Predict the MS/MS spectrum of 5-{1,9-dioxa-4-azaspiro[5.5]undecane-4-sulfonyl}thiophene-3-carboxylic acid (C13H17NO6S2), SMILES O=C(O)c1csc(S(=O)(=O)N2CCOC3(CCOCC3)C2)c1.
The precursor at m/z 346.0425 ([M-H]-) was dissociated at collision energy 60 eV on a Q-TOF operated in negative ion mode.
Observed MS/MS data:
- large [above 30% of base peak]: 80.980 [C4HS-]
- medium [5-30%]: 63.962 [O2S-]	64.970 [HO2S-]	96.081 [C6H10N-]	108.082 [C7H10N-]	220.065 [C8H14NO4S-]
- small [below 5%]: 120.081 [C8H10N-]	126.092 [C7H12NO-]
CCS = 181.9
